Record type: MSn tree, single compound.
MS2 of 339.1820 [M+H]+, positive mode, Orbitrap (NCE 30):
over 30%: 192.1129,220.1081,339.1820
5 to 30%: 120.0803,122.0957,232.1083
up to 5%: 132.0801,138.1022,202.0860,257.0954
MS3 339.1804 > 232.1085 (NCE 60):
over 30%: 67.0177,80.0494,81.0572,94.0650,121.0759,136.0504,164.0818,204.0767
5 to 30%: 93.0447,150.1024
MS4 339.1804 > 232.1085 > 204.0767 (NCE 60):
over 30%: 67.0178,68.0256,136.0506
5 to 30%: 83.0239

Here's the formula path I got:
C19H23N4O2+ -(C7H9N)-> C12H14N3O2+ -(C2H4)-> C10H10N3O2+
1. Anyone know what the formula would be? C19H22N4O2
2. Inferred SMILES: c1cc(C)ccc1N1CC(C(=O)Nc2c3c(nn2C)CCC3)CC1=O
